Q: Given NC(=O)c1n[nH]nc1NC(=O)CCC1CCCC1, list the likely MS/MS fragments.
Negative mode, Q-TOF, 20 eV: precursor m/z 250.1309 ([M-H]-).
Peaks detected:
83.037	71	C2H3N4-
126.042	408	C3H4N5O-
140.108	29	C8H14NO-
207.126	823	C10H15N4O-
250.131	999	C11H16N5O2-
